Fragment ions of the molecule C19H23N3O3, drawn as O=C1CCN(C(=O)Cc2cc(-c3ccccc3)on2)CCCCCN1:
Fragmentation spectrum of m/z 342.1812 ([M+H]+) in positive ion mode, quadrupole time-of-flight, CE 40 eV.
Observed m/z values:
77.039: 0.022 | 84.044: 0.038 | 84.081: 0.093 | 86.097: 0.192 | 98.097: 0.403 | 103.055: 0.096 | 105.034: 0.197 | 128.108: 0.026 | 130.066: 0.114 | 131.050: 0.035 | 140.108: 0.066 | 157.134: 0.157 | 158.061: 0.113 | 185.072: 0.037 | 186.055: 1.000 | 271.145: 0.022
CCS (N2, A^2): 181.9
